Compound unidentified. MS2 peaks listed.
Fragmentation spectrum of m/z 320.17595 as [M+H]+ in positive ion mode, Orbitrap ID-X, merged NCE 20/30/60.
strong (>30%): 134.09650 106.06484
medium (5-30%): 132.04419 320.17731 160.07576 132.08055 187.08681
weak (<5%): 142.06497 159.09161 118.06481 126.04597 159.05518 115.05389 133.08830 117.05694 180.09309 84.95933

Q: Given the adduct [M+H]+, what is the neutral mass? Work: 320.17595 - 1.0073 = 319.1687 Da.
How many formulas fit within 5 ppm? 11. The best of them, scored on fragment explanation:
C20H21N3O +0.7 ppm, 99%
C17H22FN3O2 -2.9 ppm, 99%
C18H26NO2P -4.5 ppm, 94%
Fragment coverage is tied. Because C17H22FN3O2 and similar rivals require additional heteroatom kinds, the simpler C20H21N3O is chosen (+0.7 ppm; RDBE 12).
The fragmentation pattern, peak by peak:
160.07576 C10H10NO+, loss of C10H12N2
134.09650 C9H12N+, loss of C11H10N2O
132.08055 C9H10N+, loss of C11H12N2O
132.04419 C8H6NO+, loss of C12H16N2
106.06484 C7H8N+, loss of C13H14N2O
Fragment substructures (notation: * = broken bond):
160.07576 *C(=O)N1CCCc2ccccc21
134.09650 *N1CCCc2ccccc21
132.08055 *N1CCCc2ccccc21
Formula C20H21N3O - structure c1cccc2c1N(C(=O)Nc1cn(CC)c3ccccc13)CCC2.
